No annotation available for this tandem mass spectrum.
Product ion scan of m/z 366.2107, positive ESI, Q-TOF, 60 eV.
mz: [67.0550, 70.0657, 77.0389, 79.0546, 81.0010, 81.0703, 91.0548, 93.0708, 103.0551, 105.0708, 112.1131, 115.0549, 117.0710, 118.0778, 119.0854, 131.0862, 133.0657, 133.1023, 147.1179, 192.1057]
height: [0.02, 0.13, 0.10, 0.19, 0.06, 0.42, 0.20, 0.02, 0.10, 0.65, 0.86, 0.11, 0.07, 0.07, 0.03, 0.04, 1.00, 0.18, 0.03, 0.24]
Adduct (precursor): [M+H]+
What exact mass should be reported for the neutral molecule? 365.2025
Precursor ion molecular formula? C20H32NO3S+
For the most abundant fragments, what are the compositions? 192.1057 C8H18NO2S+, 133.0657 C9H9O+, 112.1131 C7H14N+, 105.0708 C8H9+, 81.0703 C6H9+
The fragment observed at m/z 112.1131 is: C7H14N+
To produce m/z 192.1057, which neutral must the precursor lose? C12H14O
Is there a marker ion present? 91.0548 = benzyl/tropylium; 77.0389 = phenyl
Empirical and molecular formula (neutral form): C20H31NO3S
What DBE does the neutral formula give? 6
Present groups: amide; benzene ring
Common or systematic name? N-(2-methanesulfonylcyclohexyl)-N-methyl-3-[4-(propan-2-yl)phenyl]propanamide
Putative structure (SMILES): CC(C)c1ccc(CCC(=O)N(C)C2CCCCC2S(C)(=O)=O)cc1
